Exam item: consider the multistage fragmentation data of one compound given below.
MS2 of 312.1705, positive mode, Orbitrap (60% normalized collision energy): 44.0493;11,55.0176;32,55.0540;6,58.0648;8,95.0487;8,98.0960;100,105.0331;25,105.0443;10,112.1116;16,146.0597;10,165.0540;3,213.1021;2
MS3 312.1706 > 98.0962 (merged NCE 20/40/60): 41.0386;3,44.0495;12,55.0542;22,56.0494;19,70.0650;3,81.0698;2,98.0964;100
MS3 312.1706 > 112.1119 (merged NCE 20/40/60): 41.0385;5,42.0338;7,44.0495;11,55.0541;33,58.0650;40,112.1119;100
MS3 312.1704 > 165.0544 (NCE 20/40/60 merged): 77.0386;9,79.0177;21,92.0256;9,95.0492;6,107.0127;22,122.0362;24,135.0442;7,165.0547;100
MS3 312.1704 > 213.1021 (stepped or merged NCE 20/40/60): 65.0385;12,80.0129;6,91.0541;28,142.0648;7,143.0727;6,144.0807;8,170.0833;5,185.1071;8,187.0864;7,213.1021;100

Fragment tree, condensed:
C18H22N3O2+ -(C12H10N2O2)-> C6H12N+
C18H22N3O2+ -(C11H8N2O2)-> C7H14N+
C18H22N3O2+ -(C11H15)-> C7H7N3O2+
Q: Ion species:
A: [M+H]+
Q: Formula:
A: C18H21N3O2
Q: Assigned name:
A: 3-(2-(azepan-1-yl)-2-oxoethyl)-6-phenylpyrimidin-4(3H)-one
Q: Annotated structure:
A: O=C(Cn1cnc(-c2ccccc2)cc1=O)N1CCCCCC1
